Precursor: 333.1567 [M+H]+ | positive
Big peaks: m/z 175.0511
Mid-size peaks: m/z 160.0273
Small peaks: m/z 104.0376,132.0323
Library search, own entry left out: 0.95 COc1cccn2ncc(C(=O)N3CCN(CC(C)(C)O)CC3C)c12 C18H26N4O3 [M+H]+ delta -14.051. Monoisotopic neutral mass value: 332.1485. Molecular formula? C16H20N4O4. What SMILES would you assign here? COc1cccn2ncc(C(=O)N3CCC(OC(=O)N(C)C)C3)c12. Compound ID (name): 1-{4-methoxypyrazolo[1,5-a]pyridine-3-carbonyl}pyrrolidin-3-yl N,N-dimethylcarbamate. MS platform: Bruker timsTOF Pro 2. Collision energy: 40 eV. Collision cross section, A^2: 178.5.
